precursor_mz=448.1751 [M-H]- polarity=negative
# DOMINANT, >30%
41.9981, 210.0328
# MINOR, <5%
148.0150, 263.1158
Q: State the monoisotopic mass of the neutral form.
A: 449.1830
Q: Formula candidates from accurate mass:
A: C18H30F2N5O2PS (-0.5 ppm), C21H28ClN5O4 (-1.3 ppm), C16H28ClF4N5O3 (+1.5 ppm), C20H25F2N7OS (+3.2 ppm), C13H33FN7O3PS2 (+3.5 ppm); 84 CHNOPSFCl formulas within 5 ppm
Q: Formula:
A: C21H28ClN5O4
Q: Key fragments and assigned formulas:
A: 263.1158 C12H15N4O3-, 210.0328 C10H9ClNO2-, 41.9981 CNO-
Q: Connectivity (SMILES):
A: CC1CN(C(=O)Cn2cc(NC(=O)NCC(C)(O)c3cccc(Cl)c3)cn2)CC(C)O1
Q: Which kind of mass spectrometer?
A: Orbitrap ID-X
Q: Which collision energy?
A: 30% (normalized)
